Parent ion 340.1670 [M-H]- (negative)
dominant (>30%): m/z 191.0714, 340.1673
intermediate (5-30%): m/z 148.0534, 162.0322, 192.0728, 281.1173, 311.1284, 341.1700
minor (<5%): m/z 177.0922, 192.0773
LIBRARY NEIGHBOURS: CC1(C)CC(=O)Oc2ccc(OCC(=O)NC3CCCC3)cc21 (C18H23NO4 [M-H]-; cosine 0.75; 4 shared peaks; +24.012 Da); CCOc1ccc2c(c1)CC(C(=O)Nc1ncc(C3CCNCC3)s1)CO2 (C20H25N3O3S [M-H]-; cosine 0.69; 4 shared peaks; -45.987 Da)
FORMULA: C19H23N3O3
FRAGMENTS: 311.1284 C17H17N3O3-; 191.0714 C11H11O3-; 177.0922 C11H13O2-; 148.0534 C7H6N3O-
SMILES: CCOc1ccc2c(c1)CC(C(=O)Nc1cn(C)nc1C1CC1)CO2
NAME: N-(3-cyclopropyl-1-methyl-1H-pyrazol-4-yl)-6-ethoxy-3,4-dihydro-2H-1-benzopyran-3-carboxamide
INSTRUMENT: Bruker timsTOF Pro 2
COLLISION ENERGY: 20 eV
CCS: 195.0
